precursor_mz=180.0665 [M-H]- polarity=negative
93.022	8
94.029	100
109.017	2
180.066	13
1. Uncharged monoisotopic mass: 181.0739
2. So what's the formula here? C9H11NO3
3. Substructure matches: carboxylic acid; pyridine
4. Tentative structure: CC(C)Oc1cncc(C(=O)O)c1
5. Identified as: 5-Isopropoxynicotinic acid
6. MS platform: Orbitrap ID-X
7. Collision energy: 20% (normalized)
